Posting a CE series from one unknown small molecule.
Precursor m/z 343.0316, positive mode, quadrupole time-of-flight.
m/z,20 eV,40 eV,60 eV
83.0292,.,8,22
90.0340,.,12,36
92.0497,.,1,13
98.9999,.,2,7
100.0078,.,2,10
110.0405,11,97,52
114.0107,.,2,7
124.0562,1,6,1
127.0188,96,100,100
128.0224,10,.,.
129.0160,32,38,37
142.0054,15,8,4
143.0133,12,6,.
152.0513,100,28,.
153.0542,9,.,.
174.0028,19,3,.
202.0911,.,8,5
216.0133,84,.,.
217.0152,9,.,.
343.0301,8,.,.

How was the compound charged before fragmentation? [M+H]+. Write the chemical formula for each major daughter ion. 216.0133 C8H7FNO3S+, 174.0028 C6H5FNO2S+, 152.0513 C8H7FNO+, 110.0405 C6H5FN+, 92.0497 C6H6N+, 90.0340 C6H4N+. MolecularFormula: C14H12ClFN2O3S. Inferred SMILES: CC(=O)Nc1cc(S(=O)(=O)Nc2cccc(Cl)c2)ccc1F.
